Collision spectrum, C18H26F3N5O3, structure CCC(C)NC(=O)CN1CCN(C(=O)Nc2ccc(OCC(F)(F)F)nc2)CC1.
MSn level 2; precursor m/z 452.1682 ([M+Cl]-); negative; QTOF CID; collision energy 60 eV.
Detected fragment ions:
strong (>30%): 135.0202 198.1613
medium (5-30%): 107.0366 108.0354 109.0408 109.0429 129.1033 135.0564 142.0982 147.0537 147.0597 148.0658 176.0832 190.0985 191.1056 289.1638
